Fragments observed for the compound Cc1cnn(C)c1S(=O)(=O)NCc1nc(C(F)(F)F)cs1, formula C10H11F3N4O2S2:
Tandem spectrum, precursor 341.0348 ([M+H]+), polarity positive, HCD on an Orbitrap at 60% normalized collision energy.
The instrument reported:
54.034 56
55.041 14
56.049 22
68.049 6
83.060 13 C4H7N2+
95.060 17 C5H7N2+
96.068 10 C5H8N2+
97.076 100 C5H9N2+
111.055 29
122.021 13
165.993 7 C5H3F3NS+
184.004 85
